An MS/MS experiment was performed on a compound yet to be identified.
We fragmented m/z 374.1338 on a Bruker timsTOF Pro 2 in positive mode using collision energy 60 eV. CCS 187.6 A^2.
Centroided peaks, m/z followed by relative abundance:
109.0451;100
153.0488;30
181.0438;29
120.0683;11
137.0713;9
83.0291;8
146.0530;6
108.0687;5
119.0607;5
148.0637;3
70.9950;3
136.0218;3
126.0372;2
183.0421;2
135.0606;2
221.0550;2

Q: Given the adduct [M+H]+, what is the neutral mass? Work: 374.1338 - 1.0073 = 373.1265 Da.
Taking C19H20FN3O2S from the 103 candidates at 10 ppm (+1.3 ppm error, RDBE 11).
Breaking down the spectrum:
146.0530 C10H7F+, loss of C9H14N3O2S
109.0451 C7H6F+, loss of C12H15N3O2S; fluorobenzyl
Possible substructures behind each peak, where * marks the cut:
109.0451 *Cc1ccccc1F
The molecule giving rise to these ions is O=C1CCCN1c1nc(CC(=O)N(Cc2ccccc2F)C2CC2)cs1 (C19H20FN3O2S).
